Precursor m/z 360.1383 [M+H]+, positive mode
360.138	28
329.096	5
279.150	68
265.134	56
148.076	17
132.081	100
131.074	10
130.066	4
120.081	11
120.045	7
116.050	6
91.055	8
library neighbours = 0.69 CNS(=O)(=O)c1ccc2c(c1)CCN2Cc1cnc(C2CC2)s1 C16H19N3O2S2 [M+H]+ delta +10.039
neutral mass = 359.1304
formula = C18H21N3O3S
precursor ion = C18H22N3O3S+
diagnostic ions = 91.055 = benzyl/tropylium
smiles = C(=O)(NC)c1ccc(CN2CCCc3ccc(S(N)(=O)=O)cc32)cc1
instrument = Bruker timsTOF Pro 2
collision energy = 20/40/60 eV combined
ccs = 178.3
